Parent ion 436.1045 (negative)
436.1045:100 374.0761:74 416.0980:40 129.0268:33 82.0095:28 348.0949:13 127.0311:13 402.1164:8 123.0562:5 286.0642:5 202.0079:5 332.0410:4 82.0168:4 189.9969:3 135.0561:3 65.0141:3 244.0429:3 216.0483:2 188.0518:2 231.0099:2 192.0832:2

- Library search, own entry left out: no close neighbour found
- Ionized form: [M-H]-
- Mass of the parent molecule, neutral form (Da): 437.1133
- What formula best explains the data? C19H18F3N5O2S
- Assign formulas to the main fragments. 416.0980 C19H16F2N5O2S-; 402.1164 C19H15F3N5O2-; 374.0761 C18H14F2N3O2S-; 129.0268 C5H3F2N2-; 123.0562 C6H7N2O-
- Identify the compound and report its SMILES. CC1OCC2(c3cc(NC(=O)c4cnc(C(F)F)cn4)ccc3F)N=C(N)SCC12
- Compound: Elenbecestat
- Instrument: Orbitrap ID-X
- Collision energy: stepped or merged NCE 20/30/60
